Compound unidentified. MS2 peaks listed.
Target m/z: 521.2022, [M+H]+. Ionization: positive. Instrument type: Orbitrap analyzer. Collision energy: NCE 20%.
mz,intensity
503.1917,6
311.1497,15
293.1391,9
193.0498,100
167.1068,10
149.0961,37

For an [M+H]+ ion, the uncharged species has mass 521.2022 - 1.0073 = 520.1949 Da.
5 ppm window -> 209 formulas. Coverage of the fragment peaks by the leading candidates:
C22H29ClN8O5 0.0 ppm, 100%
C21H29N8O6P +0.3 ppm, 100%
C27H36O6S2 -0.8 ppm, 100%
C26H32O11 +0.9 ppm, 100%
Tie-break: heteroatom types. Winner C26H32O11 (+0.9 ppm, RDBE 11); runner-up C27H36O6S2 needs more element kinds.
Taking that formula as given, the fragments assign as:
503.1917 C26H31O10+, loss of water (H2O)
311.1497 C16H23O6+, loss of C10H10O5
293.1391 C16H21O5+, loss of C10H12O6
193.0498 C10H9O4+, loss of C16H24O7
167.1068 C10H15O2+, loss of C16H18O9
149.0961 C10H13O+, loss of C16H20O10
Fragment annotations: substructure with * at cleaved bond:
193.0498 *Oc1cc(O)c2c(=O)cc(C)oc2c1
167.1068 *C(=O)C1=CCC(C(C)(C)O)CC1
149.0961 *C(=O)C1=CCC(C(*)(C)C)CC1
Assign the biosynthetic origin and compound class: Polyketides; Chromanes; Chromones
Family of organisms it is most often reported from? Myrtaceae
The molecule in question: cypellocarpin C (C26H32O11), SMILES C(C)(C)(O)C1CC=C(C(=O)OCC2OC(Oc3cc(O)c4c(=O)cc(C)oc4c3)C(O)C(O)C2O)CC1.
